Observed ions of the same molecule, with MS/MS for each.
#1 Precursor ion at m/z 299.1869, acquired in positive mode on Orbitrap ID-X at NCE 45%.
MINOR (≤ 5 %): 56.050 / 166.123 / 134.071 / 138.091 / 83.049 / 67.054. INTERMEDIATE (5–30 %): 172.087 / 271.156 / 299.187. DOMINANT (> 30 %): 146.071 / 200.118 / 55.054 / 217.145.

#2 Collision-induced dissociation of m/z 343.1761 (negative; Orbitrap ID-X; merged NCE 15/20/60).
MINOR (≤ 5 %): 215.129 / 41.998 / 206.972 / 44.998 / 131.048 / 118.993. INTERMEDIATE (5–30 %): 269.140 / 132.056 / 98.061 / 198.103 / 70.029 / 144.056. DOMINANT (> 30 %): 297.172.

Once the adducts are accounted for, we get 298.1796 from 299.1869 as [M+H]+; 298.1779 from 343.1761 as [M+HCOO]-.
1. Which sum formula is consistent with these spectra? C17H22N4O
2. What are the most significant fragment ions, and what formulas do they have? from the [M+HCOO]- precursor, 297.172 C17H21N4O-; 269.140 C15H17N4O-; 198.103 C12H12N3-; 132.056 C7H6N3-; 98.061 C5H8NO-
3. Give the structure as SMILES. O=C(NC1CCN(c2nc3ccccc3[nH]2)CC1)C1CCC1
